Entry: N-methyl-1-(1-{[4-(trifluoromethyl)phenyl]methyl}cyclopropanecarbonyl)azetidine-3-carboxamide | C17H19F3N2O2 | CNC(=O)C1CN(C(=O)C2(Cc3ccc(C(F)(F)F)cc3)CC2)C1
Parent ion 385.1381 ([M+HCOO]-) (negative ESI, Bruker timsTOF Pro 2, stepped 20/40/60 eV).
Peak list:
ms2 = [
    (113.071, 4, "C5H9N2O-"),
    (145.027, 4, "C7H4F3-"),
    (159.061, 5, "C11H8F-"),
    (179.068, 7),
    (199.073, 7),
    (214.067, 12),
    (234.073, 4, "C13H10F2NO-"),
    (242.081, 6),
    (245.111, 14),
    (254.080, 2, "C13H11F3NO-"),
    (299.119, 4, "C17H16FN2O2-"),
    (317.126, 3),
    (318.136, 3),
    (319.125, 50, "C17H17F2N2O2-"),
    (339.133, 100, "C17H18F3N2O2-")
]
